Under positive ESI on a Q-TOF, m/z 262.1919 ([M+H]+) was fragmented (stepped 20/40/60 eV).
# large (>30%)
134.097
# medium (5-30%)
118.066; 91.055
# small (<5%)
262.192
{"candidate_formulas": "C15H23N3O (+2.0 ppm), C12H24FN3O2 (-2.4 ppm), C8H20FN9 (+7.9 ppm); 5 CHNOPSFCl formulas within 10 ppm", "formula": "C15H23N3O", "fragments": "134.097 C9H12N+, 118.066 C8H8N+, 91.055 C7H7+", "rdbe": "6", "smiles": "CNC(=O)C1CCCN1Cc1ccccc1N(C)C"}
